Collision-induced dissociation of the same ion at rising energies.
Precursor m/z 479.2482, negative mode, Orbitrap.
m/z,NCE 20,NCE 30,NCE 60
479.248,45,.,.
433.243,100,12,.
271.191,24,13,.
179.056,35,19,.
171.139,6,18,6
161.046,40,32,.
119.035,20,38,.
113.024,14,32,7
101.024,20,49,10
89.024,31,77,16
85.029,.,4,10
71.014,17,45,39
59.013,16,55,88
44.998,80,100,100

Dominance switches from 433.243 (C21H37O9-) to 44.998 (CHO2-) across the collision energy range.
1. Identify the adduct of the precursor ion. [M+HCOO]-
2. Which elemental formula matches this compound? C21H38O9
3. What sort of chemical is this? Lipids and lipid-like molecules / Prenol lipids
4. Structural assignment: CC(C)CCC1(O)C(=O)C(C)(C)C(OC2OC(CO)C(O)C(O)C2O)C(C)(C)C1O
